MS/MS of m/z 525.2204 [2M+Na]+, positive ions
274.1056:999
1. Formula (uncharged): C13H17NO4
2. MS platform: Bruker timsTOF Pro 2
3. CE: 20/40/60 eV combined
4. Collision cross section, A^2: 273.3
